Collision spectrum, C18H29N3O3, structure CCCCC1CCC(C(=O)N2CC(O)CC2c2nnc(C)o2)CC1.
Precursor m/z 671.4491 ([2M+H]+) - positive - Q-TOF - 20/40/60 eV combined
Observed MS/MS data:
"Product m/z","Int."
"68.0508","5"
"170.0911","9"
"336.2282","100"
CCS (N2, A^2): 265.6
